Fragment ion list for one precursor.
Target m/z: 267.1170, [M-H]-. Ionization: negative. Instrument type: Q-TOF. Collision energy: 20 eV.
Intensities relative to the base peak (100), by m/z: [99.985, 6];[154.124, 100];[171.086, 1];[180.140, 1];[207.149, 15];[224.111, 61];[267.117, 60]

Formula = C13H20N2O2S
Smiles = CC(C)(C)C1CC(C(=O)NCc2csc(=O)[nH]2)C1
